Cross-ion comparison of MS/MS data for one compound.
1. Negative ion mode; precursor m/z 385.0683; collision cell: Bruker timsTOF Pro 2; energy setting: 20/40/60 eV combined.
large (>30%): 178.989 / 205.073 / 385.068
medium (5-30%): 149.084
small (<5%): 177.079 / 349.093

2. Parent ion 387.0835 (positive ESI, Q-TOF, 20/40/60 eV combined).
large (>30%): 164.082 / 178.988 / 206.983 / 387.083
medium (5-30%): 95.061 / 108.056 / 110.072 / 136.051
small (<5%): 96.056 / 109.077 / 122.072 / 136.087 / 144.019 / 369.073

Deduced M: 386.0756 from 385.0683 as [M-H]-, 386.0762 from 387.0835 as [M+H]+.
Best-fit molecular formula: C16H14ClF3N4O2. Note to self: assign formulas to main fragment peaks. from the [M+H]+ precursor, 206.983 C8H3ClF3O+; 178.988 C7H3ClF3+; 136.087 C7H10N3+. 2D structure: Cn1cc(N2CCC(NC(=O)c3ccc(C(F)(F)F)cc3Cl)C2=O)cn1.
